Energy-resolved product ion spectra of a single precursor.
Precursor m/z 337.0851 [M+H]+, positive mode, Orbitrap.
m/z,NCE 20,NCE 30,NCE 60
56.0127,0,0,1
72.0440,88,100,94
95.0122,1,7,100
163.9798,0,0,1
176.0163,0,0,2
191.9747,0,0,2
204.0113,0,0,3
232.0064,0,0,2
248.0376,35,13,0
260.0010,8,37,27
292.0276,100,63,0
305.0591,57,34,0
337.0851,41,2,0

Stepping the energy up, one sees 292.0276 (C13H10NO5S+) lose its lead to 95.0122 (C5H3O2+).
Label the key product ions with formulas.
305.0591 C14H13N2O4S+; 292.0276 C13H10NO5S+; 260.0010 C12H6NO4S+; 248.0376 C12H10NO3S+; 95.0122 C5H3O2+; 72.0440 C3H6NO+
Assigned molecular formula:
C15H16N2O5S
Canonical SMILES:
COC(=O)c1c(NC(=O)c2ccco2)sc(C(=O)N(C)C)c1C
